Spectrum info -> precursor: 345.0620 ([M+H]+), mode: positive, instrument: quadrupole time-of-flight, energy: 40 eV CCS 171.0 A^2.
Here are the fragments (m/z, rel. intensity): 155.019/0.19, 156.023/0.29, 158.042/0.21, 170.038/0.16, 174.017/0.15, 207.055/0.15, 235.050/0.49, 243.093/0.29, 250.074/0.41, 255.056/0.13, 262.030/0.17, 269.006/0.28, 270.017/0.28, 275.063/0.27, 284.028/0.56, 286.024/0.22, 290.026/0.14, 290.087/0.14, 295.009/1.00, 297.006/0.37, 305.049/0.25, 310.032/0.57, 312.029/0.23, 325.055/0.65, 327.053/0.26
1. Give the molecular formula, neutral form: C15H12ClF3N2O2
2. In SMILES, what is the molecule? c1ccnc(C(F)(F)F)c1C(=O)N(C)c1ccc(OC)c(Cl)c1
